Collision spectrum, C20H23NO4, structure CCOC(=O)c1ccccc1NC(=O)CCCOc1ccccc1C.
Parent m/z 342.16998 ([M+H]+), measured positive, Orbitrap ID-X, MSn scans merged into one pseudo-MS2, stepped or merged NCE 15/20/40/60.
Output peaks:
Big peaks at m/z 177.09099, 188.07053, 121.06460, 69.03327, 159.08032, 131.08538, 91.05410, 120.04423.
